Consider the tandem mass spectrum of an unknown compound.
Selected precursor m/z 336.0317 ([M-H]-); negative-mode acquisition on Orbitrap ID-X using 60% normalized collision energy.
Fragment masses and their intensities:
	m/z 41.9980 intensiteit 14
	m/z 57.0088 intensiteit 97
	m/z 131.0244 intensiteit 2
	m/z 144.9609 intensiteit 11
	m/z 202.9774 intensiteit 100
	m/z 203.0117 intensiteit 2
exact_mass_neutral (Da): 337.0385
MS2 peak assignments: 57.0088 CHN2O-, 41.9980 CNO-
Diagnostic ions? 41.9980 = cyanate
Neutral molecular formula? C15H13Cl2N3O2
Rings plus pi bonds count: 10
Which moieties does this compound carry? amide, urea, benzene ring, aryl chloride
Structure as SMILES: Cc1cccc(NC(=O)NNC(=O)c2ccc(Cl)c(Cl)c2)c1
